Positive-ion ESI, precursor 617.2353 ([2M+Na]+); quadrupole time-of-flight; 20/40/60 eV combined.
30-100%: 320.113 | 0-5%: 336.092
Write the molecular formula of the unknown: C15H15N5O2. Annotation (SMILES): COc1ccnc(CNC(=O)c2cnn3ccc(C)nc23)c1. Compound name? N-[(4-methoxypyridin-2-yl)methyl]-5-methylpyrazolo[1,5-a]pyrimidine-3-carboxamide.
